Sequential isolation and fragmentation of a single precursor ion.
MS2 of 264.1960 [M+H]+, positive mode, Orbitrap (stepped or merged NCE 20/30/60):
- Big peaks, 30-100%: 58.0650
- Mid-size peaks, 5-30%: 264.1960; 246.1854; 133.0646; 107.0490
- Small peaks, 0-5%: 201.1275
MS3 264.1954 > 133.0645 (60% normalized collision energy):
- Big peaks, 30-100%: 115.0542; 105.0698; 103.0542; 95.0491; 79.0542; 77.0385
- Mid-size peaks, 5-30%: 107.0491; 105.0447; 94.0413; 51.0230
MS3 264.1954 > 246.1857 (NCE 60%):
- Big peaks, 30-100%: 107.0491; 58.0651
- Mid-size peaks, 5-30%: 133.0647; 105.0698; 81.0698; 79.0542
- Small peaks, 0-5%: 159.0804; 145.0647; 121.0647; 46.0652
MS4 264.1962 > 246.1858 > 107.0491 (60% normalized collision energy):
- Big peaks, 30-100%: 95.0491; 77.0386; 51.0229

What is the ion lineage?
C16H26NO2+ -(C7H17NO)-> C9H9O+
C16H26NO2+ -(H2O)-> C16H24NO+ -(C9H17N)-> C7H7O+
Formula: C16H25NO2
Smiles: CN(C)CC(c1ccc(O)cc1)C1(O)CCCCC1
Name: Desvenlafaxine
